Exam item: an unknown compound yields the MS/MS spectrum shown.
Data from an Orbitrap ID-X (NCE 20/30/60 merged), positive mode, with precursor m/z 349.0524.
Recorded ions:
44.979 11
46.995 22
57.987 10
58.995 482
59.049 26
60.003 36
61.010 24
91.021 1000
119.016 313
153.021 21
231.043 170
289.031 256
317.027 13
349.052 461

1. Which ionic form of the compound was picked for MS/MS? [M+H]+
2. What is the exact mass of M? 348.0448
3. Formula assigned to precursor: C15H14ClN4O2S+
4. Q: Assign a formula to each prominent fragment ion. 289.031 C13H10ClN4S+, 231.043 C11H8ClN4+, 119.016 C4H7O2S+, 91.021 C3H7OS+, 58.995 C2H3S+
5. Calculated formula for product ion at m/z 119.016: C4H7O2S+
6. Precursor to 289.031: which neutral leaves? C2H4O2
7. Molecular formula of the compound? C15H13ClN4O2S
8. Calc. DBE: 11
9. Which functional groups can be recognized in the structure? ester, methoxy, thioether, benzene ring, aryl chloride
10. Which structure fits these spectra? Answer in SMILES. c1(-c2nnc3ccc(SC(C)C(=O)OC)nn23)ccc(Cl)cc1
